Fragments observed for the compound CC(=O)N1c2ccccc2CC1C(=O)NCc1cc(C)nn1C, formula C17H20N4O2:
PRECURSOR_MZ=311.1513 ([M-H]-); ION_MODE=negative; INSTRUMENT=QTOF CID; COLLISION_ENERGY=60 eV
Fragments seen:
BEGIN PEAKS
95.0617 (0.116)
116.0501 (1.000)
141.0459 (0.047)
144.0451 (0.180)
END PEAKS
CCS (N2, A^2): 177.1
